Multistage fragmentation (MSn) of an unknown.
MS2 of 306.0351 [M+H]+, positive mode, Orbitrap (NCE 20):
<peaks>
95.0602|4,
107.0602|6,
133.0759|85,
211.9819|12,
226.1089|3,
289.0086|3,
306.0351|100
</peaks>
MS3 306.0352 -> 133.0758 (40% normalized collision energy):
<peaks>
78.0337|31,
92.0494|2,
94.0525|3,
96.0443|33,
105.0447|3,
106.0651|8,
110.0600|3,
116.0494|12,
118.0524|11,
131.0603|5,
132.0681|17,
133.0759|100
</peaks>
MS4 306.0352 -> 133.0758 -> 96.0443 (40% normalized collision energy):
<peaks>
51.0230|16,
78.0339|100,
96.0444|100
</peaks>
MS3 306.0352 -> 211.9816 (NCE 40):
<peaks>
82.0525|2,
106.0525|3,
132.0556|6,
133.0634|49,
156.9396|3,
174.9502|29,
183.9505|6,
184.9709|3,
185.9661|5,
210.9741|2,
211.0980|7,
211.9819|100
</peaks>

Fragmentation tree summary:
C12H13BrN5+ -(C4H4BrN3)-> C8H9N2+
C12H13BrN5+ -(C5H6N2)-> C7H7BrN3+
Molecular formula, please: C12H12BrN5
Assigned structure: Brc1cnc(NC2CN(c3ccccn3)C2)nc1
